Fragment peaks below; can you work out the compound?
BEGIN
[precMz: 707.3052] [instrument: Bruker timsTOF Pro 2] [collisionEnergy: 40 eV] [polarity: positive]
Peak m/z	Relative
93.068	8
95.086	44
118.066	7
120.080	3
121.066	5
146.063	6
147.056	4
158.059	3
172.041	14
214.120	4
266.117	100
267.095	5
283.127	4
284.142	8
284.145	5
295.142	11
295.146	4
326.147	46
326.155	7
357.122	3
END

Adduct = [2M+H]+
Formula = C18H19N5O3
Smiles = O=C(CCC1(CCC#C)N=N1)Nc1ccc(C2CC(=O)NC(=O)N2)cc1
